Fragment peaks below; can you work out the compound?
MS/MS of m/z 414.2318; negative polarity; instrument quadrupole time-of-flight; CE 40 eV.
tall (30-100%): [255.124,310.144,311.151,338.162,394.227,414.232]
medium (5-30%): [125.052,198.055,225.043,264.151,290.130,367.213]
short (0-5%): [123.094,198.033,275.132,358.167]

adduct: [M-H]-
precursor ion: C22H29FN5O2-
formula: C22H30FN5O2
groups: amide, tertiary amine, benzene ring, piperidine, pyrazole, aryl fluoride
smiles: CC1CCCCN1CC(=O)Nc1ccc(F)c(NC(=O)c2cnn(C(C)(C)C)c2)c1
name: 1-tert-butyl-N-{2-fluoro-5-[2-(2-methylpiperidin-1-yl)acetamido]phenyl}-1H-pyrazole-4-carboxamide
